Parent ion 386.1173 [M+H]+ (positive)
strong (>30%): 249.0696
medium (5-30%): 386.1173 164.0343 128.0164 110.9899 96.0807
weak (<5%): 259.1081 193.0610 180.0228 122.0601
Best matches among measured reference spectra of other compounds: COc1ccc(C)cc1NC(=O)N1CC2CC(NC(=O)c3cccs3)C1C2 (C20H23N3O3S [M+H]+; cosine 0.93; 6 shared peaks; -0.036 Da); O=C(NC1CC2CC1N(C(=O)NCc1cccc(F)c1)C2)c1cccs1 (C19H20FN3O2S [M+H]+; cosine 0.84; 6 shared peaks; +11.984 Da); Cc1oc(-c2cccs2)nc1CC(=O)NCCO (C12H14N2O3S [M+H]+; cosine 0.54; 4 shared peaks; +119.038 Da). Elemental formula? C19H19N3O4S. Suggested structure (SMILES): O=C(NC1CC2CC1N(C(=O)Nc1ccc3c(c1)OCO3)C2)c1cccs1. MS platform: Orbitrap ID-X. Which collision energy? NCE 30.
